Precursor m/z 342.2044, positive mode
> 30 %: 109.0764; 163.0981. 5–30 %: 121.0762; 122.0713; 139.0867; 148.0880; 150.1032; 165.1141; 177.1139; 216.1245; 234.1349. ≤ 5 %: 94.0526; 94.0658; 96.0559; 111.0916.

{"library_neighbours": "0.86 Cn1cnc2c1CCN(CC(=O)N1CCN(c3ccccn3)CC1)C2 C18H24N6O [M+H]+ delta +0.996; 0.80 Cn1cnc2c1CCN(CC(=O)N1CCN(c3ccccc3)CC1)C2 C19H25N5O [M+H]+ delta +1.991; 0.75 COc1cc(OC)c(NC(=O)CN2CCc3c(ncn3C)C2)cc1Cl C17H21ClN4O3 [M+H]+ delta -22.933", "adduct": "[M+H]+", "candidate_formulas": "C17H23N7O (+2.1 ppm), C19H32ClNS (+8.0 ppm), C14H33ClN3O2P (-8.1 ppm), C18H28FNO4 (-9.1 ppm); 32 CHNOPSFCl formulas within 10 ppm", "formula": "C17H23N7O", "fragments": "163.0981 C8H11N4+; 150.1032 C8H12N3+; 109.0764 C6H9N2+", "smiles": "Cn1cnc2c1CCN(CC(=O)N1CCN(c3ncccn3)CC1)C2", "name": "2-{1-methyl-1H,4H,5H,6H,7H-imidazo[4,5-c]pyridin-5-yl}-1-[4-(pyrimidin-2-yl)piperazin-1-yl]ethan-1-one", "instrument": "Bruker timsTOF Pro 2", "collision_energy": "40 eV", "ccs": "187.6"}
